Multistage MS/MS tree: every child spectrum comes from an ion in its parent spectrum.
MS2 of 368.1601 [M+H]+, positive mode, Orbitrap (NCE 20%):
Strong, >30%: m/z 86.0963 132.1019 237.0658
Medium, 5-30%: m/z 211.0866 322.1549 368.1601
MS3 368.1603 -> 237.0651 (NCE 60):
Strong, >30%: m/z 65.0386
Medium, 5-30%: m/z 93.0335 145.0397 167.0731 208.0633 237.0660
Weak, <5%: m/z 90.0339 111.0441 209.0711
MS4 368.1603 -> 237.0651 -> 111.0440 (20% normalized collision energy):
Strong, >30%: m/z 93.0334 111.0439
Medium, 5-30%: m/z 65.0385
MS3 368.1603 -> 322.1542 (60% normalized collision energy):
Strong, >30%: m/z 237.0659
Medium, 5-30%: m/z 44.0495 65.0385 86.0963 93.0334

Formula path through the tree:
C20H22N3O4+ -(C6H13NO2)-> C14H9N2O2+ -(C8H2N2)-> C6H7O2+
C20H22N3O4+ -(CH2O2)-> C19H20N3O2+
{"formula": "C20H21N3O4", "smiles": "CC(C)CC(NC(=O)Nc1cccc(-c2nc3ccccc3o2)c1)C(=O)O"}
